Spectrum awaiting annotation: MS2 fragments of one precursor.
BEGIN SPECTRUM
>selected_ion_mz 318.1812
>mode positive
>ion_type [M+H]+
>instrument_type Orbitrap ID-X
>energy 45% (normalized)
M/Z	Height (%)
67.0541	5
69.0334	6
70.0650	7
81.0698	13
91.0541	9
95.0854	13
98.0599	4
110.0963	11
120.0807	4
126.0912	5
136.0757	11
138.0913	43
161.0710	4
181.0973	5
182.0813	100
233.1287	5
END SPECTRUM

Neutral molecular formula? C17H23N3O3. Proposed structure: C1CCCC1c1nc(C(=O)N2CCC(N3CCCC3=O)C2)co1.
